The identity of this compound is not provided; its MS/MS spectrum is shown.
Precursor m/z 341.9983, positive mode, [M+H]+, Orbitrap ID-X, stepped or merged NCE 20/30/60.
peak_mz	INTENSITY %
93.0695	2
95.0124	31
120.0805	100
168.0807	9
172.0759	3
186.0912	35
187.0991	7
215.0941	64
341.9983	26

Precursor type [M+H]+; M(neutral) = 341.9983 - 1.0073 = 340.9910 Da.
Elemental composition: C13H12INO2, -0.7 ppm, RDBE 8.
Product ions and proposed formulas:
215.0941 C13H13NO2+, loss of an iodine radical (I)
186.0912 C12H12NO+, loss of CHIO
168.0807 C12H10N+, loss of CH3IO2
120.0805 C8H10N+, loss of C5H3IO2
95.0124 C5H3O2+, loss of C8H10IN
Which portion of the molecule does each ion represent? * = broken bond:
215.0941 *c1cc(C)c(NC(=O)c2ccco2)cc1C
120.0805 *Nc1cc(C)c(*)cc1C
95.0124 *C(=O)c1ccco1
The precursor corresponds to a C13H12INO2 species with structure Cc1cc(NC(=O)c2ccco2)c(C)cc1I.
